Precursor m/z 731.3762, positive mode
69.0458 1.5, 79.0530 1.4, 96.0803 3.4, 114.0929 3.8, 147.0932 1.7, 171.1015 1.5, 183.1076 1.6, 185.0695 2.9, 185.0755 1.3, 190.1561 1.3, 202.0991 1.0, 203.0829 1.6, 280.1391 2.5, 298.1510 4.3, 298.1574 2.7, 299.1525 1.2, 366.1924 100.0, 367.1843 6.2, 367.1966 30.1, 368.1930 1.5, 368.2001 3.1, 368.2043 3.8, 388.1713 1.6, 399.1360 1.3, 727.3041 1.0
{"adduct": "[2M+H]+", "formula": "C20H23N5O2", "fragments": "366.1924 C20H24N5O2+, 114.0929 C6H12NO+, 96.0803 C6H10N+", "smiles": "O=C(Cc1ccc(-n2ccnc2)cc1)NC1CC(Cn2ccnc2)CC1O", "name": "rac-N-[(1R,2R)-2-hydroxy-4-[(1H-imidazol-1-yl)methyl]cyclopentyl]-2-[4-(1H-imidazol-1-yl)phenyl]acetamide", "instrument": "Bruker timsTOF Pro 2", "collision_energy": "20/40/60 eV combined", "ccs": "258.3"}
